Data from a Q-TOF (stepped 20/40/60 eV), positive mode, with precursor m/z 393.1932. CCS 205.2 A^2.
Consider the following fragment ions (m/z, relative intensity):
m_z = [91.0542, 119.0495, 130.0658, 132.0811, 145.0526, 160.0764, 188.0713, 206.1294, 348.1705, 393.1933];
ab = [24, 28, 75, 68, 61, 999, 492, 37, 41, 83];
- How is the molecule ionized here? [M+H]+
- What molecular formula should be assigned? C22H24N4O3
- Structure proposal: NC(=O)CN1CCc2ccc(NC(=O)CN3CCc4ccccc4C3=O)cc2C1
